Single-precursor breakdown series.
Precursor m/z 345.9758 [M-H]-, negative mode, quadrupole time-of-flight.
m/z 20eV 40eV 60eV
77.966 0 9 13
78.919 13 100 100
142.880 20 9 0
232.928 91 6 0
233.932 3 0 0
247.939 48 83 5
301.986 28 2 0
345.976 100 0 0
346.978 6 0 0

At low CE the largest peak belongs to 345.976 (C12H13BrNO4S-); by high CE, 78.919 (Br-) is largest.
Fragments: 301.986 C11H13BrNO2S-; 247.939 C7H7BrNO2S-; 232.928 C7H6BrO2S-; 78.919 Br-; 77.966 NO2S-
Formula: C12H14BrNO4S
Name: 3-(2-bromo-4-methylbenzenesulfonamido)cyclobutane-1-carboxylic acid
Smiles: Cc1ccc(S(=O)(=O)NC2CC(C(=O)O)C2)c(Br)c1
